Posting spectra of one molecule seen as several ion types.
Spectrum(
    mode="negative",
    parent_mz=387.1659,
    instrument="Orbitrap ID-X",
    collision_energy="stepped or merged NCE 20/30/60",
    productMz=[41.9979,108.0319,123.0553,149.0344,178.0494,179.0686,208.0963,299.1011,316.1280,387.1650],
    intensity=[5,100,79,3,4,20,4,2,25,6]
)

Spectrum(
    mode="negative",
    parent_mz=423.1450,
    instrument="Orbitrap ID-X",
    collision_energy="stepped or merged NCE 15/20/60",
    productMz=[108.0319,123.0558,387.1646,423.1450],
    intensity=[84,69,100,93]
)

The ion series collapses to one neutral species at 388.1732 from 387.1659 as [M-H]-; 388.1756 from 423.1450 as [M+Cl]-.
{"formula": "C19H24N4O5", "fragments": "from the [M+Cl]- precursor, 387.1646 C19H23N4O5-; 123.0558 C6H7N2O-; 108.0319 C5H4N2O-", "name": "N-[(3,5-DIMETHOXYPHENYL)METHYL]-2-({5-[(ETHYLCARBAMOYL)AMINO]PYRIDIN-2-YL}OXY)ACETAMIDE", "smiles": "CCNC(=O)Nc1ccc(OCC(=O)NCc2cc(OC)cc(OC)c2)nc1"}
